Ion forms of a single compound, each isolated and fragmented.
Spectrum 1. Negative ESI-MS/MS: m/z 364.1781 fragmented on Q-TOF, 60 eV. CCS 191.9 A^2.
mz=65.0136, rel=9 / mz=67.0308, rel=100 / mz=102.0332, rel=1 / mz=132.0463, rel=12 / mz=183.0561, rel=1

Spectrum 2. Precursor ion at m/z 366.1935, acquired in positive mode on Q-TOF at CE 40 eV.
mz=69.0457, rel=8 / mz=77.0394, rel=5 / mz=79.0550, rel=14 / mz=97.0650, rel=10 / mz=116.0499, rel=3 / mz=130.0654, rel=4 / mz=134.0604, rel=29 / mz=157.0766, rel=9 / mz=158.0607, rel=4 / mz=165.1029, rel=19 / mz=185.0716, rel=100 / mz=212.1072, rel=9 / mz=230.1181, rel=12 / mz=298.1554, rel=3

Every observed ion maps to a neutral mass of 365.1854 from 364.1781 as [M-H]-, 365.1862 from 366.1935 as [M+H]+.
FORMULA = C20H23N5O2
FRAGMENTS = from the [M-H]- precursor, 132.0463 C8H6NO-; 67.0308 C3H3N2-; 65.0136 C3HN2-
SMILES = O=C(NC1CC(Cn2cccn2)CC1O)c1ccccc1Cn1cccn1
